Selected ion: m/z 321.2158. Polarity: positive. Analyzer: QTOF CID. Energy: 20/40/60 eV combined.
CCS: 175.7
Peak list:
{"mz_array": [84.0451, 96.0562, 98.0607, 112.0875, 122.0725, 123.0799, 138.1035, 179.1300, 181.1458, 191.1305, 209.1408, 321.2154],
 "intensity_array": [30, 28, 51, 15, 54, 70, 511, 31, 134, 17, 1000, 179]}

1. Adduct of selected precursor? [M+H]+
2. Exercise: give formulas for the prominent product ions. 209.1408 C10H17N4O+; 181.1458 C9H17N4+; 138.1035 C7H12N3+
3. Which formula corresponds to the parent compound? C14H24N8O
4. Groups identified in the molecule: tertiary amine, morpholine
5. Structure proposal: CCCn1nnnc1CN1CCOC(c2nc(C(C)C)n[nH]2)C1
